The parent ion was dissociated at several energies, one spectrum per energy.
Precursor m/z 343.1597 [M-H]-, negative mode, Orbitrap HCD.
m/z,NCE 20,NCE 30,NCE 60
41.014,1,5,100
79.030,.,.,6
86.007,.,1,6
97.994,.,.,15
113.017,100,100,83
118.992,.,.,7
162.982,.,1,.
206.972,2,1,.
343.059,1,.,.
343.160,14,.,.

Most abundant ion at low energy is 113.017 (C4H5N2S-); at high energy it is 41.014 (CHN2-).
Formula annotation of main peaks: 113.017 C4H5N2S-, 97.994 C3H2N2S-, 41.014 CHN2-. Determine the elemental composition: C18H24N4OS. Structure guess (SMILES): Cc1cnc(NC(=O)NC2CCN(CCc3ccccc3)CC2)s1.
